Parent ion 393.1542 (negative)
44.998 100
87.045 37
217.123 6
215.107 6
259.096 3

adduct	[M+HCOO]-
neutral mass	348.1573
candidate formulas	C18H19F3N4 (-0.5 ppm), C13H17FN10O (-3.1 ppm), C19H24O6 (-3.7 ppm), C15H25F5OS (+3.9 ppm); 30 CHNOPSFCl formulas within 5 ppm
formula	C19H24O6
rdbe	8
class	Terpene lactones
np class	Terpenoids; Sesquiterpenoids; Germacrane sesquiterpenoids
smiles	C=C1C(=O)OC2C=C(C)C(=O)C=CC(C)(O)CC(OC(=O)C(C)C)C12
name	tagitinin C
main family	Asteraceae
instrument	Orbitrap ID-X
collision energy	NCE 20
